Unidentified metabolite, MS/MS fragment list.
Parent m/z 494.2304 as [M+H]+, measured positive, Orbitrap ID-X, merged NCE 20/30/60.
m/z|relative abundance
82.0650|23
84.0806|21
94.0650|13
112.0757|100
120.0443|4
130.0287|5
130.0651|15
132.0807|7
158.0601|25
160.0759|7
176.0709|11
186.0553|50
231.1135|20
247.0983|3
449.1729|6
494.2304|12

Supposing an [M+H]+ ion, M works out to 494.2304 - 1.0073 = 493.2231 Da.
We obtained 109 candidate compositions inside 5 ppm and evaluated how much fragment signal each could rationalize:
C17H32FN9O5S 0.0 ppm, 100%
C21H32F4N5O2P +0.3 ppm, 100%
C28H27N7O2 +1.0 ppm, 100%
C25H28FN7O3 -1.3 ppm, 100%
C24H32FN3O7 +1.4 ppm, 100%
Fragment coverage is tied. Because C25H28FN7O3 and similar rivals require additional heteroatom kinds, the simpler C28H27N7O2 is chosen (+1.0 ppm; RDBE 19).
The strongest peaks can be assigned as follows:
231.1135 C13H15N2O2+, loss of C15H13N5
186.0553 C11H8NO2+, loss of C17H20N6
176.0709 C10H10NO2+, loss of C18H18N6
158.0601 C10H8NO+, loss of C18H20N6O
130.0651 C9H8N+, loss of C19H20N6O2
112.0757 C6H10NO+, loss of C22H18N6O
94.0650 C6H8N+, loss of C22H20N6O2
84.0806 C5H10N+, loss of C23H18N6O2
82.0650 C5H8N+, loss of C23H20N6O2
Fragmentation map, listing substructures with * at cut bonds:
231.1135 *C(=O)c1cccc(NC(=O)C=CCN(C)C)c1
186.0553 *CC=CC(=O)Nc1cccc(C(*)=O)c1
176.0709 *C=CC(=O)Nc1cccc(C(*)=O)c1
158.0601 *CC=CC(=O)Nc1cccc(*)c1
What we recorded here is JNK-IN-7, with formula C28H27N7O2 and SMILES CN(C)CC=CC(=O)Nc1cccc(C(=O)Nc2ccc(Nc3nccc(-c4cccnc4)n3)cc2)c1.
